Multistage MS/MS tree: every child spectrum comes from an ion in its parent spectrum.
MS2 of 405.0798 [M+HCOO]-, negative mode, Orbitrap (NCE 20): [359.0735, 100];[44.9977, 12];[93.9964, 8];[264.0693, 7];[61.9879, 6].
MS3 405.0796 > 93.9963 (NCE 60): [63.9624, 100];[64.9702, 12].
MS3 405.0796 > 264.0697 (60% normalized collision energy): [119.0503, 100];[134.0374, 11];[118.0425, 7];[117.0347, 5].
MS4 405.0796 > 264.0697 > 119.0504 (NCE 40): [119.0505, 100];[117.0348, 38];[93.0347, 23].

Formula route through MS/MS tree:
C15H21N2O7S2- -(C14H17NO5S)-> CH4NO2S-
C15H21N2O7S2- -(C2H7NO4S)-> C13H14NO3S- -(C5H7NO2S)-> C8H7O-
{"formula": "C14H20N2O5S2", "smiles": "CNS(=O)(=O)C1CCN(S(=O)(=O)c2cccc3c2OCC3)CC1"}
